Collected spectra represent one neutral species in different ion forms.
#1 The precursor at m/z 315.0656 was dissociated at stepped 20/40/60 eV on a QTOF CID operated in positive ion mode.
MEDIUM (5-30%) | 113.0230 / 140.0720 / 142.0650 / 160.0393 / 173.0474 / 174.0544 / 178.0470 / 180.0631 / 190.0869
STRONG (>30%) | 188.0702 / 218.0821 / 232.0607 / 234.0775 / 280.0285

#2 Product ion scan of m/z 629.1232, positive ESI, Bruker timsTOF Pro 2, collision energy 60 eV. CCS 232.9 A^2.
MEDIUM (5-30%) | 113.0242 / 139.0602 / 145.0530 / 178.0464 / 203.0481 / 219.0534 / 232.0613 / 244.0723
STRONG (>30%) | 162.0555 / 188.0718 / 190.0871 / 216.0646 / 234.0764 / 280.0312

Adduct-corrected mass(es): 314.0583 from 315.0656 as [M+H]+; 314.0580 from 629.1232 as [2M+H]+.
Formula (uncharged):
C12H14N2O6S
Product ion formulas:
from the [2M+H]+ precursor, 234.0764 C12H12NO4+; 232.0613 C12H10NO4+; 190.0871 C11H12NO2+; 188.0718 C11H10NO2+; 162.0555 C9H8NO2+
Report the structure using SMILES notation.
COc1ccc(S(N)(=O)=O)cc1NC(=O)C1CC1C(=O)O
